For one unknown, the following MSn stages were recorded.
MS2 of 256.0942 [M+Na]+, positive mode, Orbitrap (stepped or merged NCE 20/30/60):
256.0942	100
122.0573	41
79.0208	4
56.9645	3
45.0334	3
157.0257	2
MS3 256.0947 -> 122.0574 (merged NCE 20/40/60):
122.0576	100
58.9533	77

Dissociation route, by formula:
C13H15NNaO3+ -(C8H6O2)-> C5H9NNaO+
{"formula": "C13H15NO3", "smiles": "O=C(O)C(c1ccccc1)N1CCCCC1=O", "name": "2-(2-oxopiperidin-1-yl)-2-phenylacetic acid"}
